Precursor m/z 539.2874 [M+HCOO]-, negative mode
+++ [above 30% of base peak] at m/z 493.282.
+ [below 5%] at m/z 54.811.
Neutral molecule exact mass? 494.2893
Formula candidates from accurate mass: C28H38N4O4 (-0.2 ppm), C25H42ClF3N2O2 (+1.0 ppm), C15H37F3N10O5 (-1.7 ppm), C22H39N8O3P (+1.9 ppm), C25H39FN4O5 (-2.5 ppm); 65 CHNOPSFCl formulas within 5 ppm
Give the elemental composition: C28H38N4O4
What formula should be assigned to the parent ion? C29H39N4O6-
Which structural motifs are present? ester, amide, aniline nitrogen, benzene ring, piperidine, piperazine
Structure, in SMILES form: CCOC(=O)c1c(C)[nH]c(C(=O)N2CCC(C(C)C(=O)N3CCN(c4ccccc4)CC3)CC2)c1C
Instrument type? Orbitrap ID-X
CE: NCE 20
